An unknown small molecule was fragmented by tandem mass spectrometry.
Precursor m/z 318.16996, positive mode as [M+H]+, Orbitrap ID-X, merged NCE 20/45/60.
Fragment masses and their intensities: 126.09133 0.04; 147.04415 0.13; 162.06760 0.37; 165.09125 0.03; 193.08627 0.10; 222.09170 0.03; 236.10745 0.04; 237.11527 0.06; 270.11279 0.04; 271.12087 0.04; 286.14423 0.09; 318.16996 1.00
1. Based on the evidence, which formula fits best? C18H23NO4
2. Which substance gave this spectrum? Galanthine
3. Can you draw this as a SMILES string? COc1cc2c(cc1OC)C1C(O)C(OC)C=C3CCN(C2)C31
